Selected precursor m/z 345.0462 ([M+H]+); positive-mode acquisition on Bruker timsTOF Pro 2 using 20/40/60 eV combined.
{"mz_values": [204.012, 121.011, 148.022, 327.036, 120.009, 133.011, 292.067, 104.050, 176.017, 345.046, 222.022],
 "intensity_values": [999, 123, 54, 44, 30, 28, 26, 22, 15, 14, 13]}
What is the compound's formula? C17H13ClN2O2S
What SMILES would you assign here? Cc1cc(Cl)ccc1NC(=O)c1ccc(-c2cccs2)[nH]c1=O
